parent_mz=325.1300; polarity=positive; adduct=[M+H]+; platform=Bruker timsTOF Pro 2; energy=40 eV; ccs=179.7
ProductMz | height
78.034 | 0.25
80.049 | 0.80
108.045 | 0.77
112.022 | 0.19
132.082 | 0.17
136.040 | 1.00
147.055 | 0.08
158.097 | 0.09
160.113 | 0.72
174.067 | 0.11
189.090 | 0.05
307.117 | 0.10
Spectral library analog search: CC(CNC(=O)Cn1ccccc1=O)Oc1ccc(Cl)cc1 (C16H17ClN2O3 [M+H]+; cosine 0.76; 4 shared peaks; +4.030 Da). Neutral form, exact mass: 324.1222. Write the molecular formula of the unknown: C17H16N4O3. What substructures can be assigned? amide, benzene ring, pyridine, pyrimidine. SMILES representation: CN(Cc1nc2ccccc2c(=O)[nH]1)C(=O)c1ccn(C)c(=O)c1.
